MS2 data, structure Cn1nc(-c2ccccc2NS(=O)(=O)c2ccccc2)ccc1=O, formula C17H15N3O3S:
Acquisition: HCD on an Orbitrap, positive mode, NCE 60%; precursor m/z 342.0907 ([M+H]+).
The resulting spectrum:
(201.0896 25%) [C11H11N3O+],
(200.0817 100%) [C11H10N3O+],
(185.0708 2%) [C11H9N2O+],
(184.0867 3%) [C11H10N3+],
(173.0707 3%) [C10H9N2O+],
(172.0867 4%) [C10H10N3+],
(171.0550 9%) [C10H7N2O+],
(158.0596 5%),
(157.0756 2%) [C10H9N2+],
(157.0518 5%),
(145.0755 5%) [C9H9N2+],
(144.0678 17%) [C9H8N2+],
(144.0552 6%),
(130.0646 25%)
